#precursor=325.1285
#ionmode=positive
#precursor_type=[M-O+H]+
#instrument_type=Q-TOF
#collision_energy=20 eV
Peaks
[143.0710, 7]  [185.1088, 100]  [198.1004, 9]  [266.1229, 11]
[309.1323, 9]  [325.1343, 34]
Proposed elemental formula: C17H16N4O4. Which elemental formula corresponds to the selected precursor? C17H17N4O3+. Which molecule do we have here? N-{[2-(3,5-dimethyl-1H-pyrazol-1-yl)phenyl]methyl}-5-nitrofuran-2-carboxamide. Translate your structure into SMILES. Cc1cc(C)n(-c2ccccc2CNC(=O)c2ccc([N+](=O)[O-])o2)n1.
